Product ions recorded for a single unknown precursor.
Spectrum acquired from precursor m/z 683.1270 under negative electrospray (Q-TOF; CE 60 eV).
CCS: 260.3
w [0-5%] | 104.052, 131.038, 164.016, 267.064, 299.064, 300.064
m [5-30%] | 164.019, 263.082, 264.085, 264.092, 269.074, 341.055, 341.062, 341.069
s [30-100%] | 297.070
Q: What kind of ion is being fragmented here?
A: [2M-H]-
Q: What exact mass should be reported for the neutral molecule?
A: 342.0674
Q: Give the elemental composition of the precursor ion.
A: C34H27N4O8S2-
Q: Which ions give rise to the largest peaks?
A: 297.070 C16H13N2O2S-; 263.082 C16H11N2O2-
Q: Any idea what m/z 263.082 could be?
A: C16H11N2O2-
Q: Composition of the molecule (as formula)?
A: C17H14N2O4S
Q: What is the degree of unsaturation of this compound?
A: 12
Q: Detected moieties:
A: carboxylic acid, amide, lactam, thioether, benzene ring
Q: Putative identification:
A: 3-{[(3-oxo-3,4-dihydro-2H-1,4-benzothiazin-6-yl)formamido]methyl}benzoic acid
Q: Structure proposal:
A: O=C1CSc2ccc(C(=O)NCc3cccc(C(=O)O)c3)cc2N1
